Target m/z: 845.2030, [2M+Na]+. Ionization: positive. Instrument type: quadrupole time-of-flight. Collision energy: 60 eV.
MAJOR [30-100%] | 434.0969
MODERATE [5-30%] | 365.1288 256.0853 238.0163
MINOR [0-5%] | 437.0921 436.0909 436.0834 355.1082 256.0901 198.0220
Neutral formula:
C18H19F2N3O4S
Structure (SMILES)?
CCN(CC(=O)Nc1c(F)cccc1F)C(=O)c1cccc(NS(C)(=O)=O)c1
State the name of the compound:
N-(2,6-difluorophenyl)-2-[N-ethyl-1-(3-methanesulfonamidophenyl)formamido]acetamide
